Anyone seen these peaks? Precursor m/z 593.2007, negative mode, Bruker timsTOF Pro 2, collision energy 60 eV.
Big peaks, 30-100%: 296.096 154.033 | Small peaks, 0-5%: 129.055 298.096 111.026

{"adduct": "[2M-H]-", "formula": "C14H19NO4S", "smiles": "c1c(C(=O)NCC2(C(=O)O)CCOCC2)sc(C)c1C"}
